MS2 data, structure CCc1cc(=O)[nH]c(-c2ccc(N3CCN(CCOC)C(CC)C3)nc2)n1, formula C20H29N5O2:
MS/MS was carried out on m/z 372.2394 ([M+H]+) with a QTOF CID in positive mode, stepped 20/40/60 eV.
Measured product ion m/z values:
m/z = 130.123 abundance = 3 ann = C7H16NO+
m/z = 146.072 abundance = 11 ann = C8H8N3+
m/z = 200.085 abundance = 8
m/z = 200.119 abundance = 3 ann = C12H14N3+
m/z = 217.109 abundance = 6 ann = C11H13N4O+
m/z = 228.102 abundance = 7
m/z = 229.109 abundance = 8 ann = C12H13N4O+
m/z = 241.109 abundance = 7 ann = C13H13N4O+
m/z = 243.125 abundance = 100 ann = C13H15N4O+
m/z = 253.110 abundance = 3 ann = C14H13N4O+
m/z = 267.125 abundance = 6 ann = C15H15N4O+
m/z = 271.157 abundance = 29 ann = C15H19N4O+
m/z = 281.140 abundance = 4 ann = C16H17N4O+
m/z = 297.172 abundance = 38 ann = C17H21N4O+
m/z = 299.188 abundance = 3 ann = C17H23N4O+
m/z = 372.240 abundance = 86 ann = C20H30N5O2+
CCS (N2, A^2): 198.3
